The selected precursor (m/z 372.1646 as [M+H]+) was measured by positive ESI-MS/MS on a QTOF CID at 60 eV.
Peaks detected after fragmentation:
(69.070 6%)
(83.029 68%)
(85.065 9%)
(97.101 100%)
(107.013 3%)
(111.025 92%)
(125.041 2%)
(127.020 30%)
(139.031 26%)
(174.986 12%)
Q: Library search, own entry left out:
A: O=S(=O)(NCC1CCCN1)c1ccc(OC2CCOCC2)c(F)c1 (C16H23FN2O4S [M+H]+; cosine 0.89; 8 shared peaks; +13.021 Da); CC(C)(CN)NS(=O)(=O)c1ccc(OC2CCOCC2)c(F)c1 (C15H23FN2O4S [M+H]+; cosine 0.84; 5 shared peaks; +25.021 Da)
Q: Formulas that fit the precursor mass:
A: C18H26FNO4S (+1.8 ppm), C14H25N7OS2 (+3.0 ppm), C10H25N7O6S (-3.7 ppm), C16H26ClN5OS (+7.2 ppm), C16H26N3O5P (-9.9 ppm); 69 CHNOPSFCl formulas within 10 ppm
Q: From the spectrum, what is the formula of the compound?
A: C18H26FNO4S
Q: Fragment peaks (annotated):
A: 111.025 C6H4FO+; 97.101 C7H13+; 83.029 C5H4F+
Q: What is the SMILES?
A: CC1(C)CCCC1NS(=O)(=O)c1ccc(OC2CCOCC2)c(F)c1
Q: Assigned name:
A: N-(2,2-dimethylcyclopentyl)-3-fluoro-4-(oxan-4-yloxy)benzene-1-sulfonamide
